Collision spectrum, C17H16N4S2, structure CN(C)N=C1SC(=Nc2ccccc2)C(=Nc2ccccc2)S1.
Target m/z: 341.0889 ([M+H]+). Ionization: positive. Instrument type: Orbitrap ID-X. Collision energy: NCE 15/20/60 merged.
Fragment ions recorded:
341.089 | 0.06 C17H17N4S2+
239.064 | 0.07 C14H11N2S+
136.021 | 0.07 C7H6NS+
105.044 | 0.10
104.049 | 1.00 C7H6N+
95.049 | 0.21
77.038 | 0.04 C6H5+
53.038 | 0.02
